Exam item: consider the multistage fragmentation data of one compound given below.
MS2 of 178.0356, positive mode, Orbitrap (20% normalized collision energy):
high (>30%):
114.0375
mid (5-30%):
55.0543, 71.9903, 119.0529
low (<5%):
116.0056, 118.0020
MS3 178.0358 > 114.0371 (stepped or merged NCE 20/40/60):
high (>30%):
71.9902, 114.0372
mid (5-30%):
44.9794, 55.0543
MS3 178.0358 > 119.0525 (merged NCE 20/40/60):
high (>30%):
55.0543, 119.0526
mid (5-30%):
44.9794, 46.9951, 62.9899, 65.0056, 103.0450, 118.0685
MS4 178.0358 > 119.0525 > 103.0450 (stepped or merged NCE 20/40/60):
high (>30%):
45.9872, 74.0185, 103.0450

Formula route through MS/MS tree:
C6H12NOS2+ -(CH4OS)-> C5H8NS+
C6H12NOS2+ -(CHNS)-> C5H11OS+
1. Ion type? [M+H]+
2. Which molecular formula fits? C6H11NOS2
3. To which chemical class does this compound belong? Organosulfur compounds / Sulfoxides
4. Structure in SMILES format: C[S+]([O-])CCCCN=C=S
5. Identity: 4-Methylsulfinylbutyl isothiocyanate
